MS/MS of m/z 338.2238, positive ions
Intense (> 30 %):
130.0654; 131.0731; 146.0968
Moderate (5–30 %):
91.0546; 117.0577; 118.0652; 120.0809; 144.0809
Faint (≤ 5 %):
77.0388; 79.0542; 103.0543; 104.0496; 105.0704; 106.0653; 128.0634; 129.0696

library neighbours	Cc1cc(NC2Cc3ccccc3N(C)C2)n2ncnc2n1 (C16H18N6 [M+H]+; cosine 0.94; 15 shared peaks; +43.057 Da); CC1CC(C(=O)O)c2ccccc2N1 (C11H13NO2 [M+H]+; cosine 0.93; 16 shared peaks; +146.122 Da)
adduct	[M+H]+
formula	C21H27N3O
smiles	CN(C)CCc1ccc(NC(=O)C2CCN(C)c3ccccc32)cc1
name	N-{4-[2-(dimethylamino)ethyl]phenyl}-1-methyl-1,2,3,4-tetrahydroquinoline-4-carboxamide
instrument	Bruker timsTOF Pro 2
collision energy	60 eV
ccs	193.2
